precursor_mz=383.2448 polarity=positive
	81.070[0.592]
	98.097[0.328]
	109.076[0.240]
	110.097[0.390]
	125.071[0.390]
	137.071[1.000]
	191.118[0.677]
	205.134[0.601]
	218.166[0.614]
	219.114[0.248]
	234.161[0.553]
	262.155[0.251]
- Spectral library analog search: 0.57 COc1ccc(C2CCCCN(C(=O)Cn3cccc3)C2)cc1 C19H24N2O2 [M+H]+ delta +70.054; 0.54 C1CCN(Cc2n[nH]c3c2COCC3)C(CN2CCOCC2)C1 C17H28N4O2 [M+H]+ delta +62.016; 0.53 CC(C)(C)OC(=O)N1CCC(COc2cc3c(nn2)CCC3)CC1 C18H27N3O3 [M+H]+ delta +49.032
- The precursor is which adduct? [M+H]+
- Candidate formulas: C14H32ClFN8O (+0.9 ppm), C22H30N4O2 (+1.7 ppm), C11H30N10O5 (-6.6 ppm); 42 CHNOPSFCl formulas within 10 ppm
- MolecularFormula: C22H30N4O2
- Looking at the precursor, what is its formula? C22H31N4O2+
- Peak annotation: 218.166 C13H20N3+; 191.118 C11H15N2O+; 137.071 C7H9N2O+
- SMILES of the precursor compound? Cc1ccc(NC(=O)C2(CNC(=O)C3(C#N)CCCNC3)CCCC2)cc1C
- Instrument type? Bruker timsTOF Pro 2
- Collision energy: 40 eV
- CCS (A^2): 190.1
